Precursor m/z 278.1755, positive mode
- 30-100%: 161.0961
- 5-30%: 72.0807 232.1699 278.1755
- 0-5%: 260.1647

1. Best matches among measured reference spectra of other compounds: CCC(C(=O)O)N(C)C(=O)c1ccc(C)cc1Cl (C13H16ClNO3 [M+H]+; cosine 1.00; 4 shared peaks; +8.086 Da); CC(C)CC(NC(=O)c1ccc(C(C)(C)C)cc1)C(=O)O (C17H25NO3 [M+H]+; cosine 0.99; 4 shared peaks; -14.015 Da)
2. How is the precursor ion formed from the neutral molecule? [M+H]+
3. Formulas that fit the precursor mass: C9H23N7OS (-0.9 ppm), C16H23NO3 (+1.6 ppm), C14H25F2NS (+2.3 ppm), C13H24FNO4 (-2.6 ppm), C11H24ClN5O (+4.6 ppm)
4. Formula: C16H23NO3
5. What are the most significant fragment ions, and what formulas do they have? 232.1699 C15H22NO+; 161.0961 C11H13O+; 72.0807 C4H10N+
6. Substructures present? carboxylic acid, amide, benzene ring
7. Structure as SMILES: CC(C)C(NC(=O)c1ccc(C(C)(C)C)cc1)C(=O)O
8. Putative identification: 2-[(4-tert-butylphenyl)formamido]-3-methylbutanoic acid
9. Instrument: Orbitrap ID-X
10. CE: NCE 15%
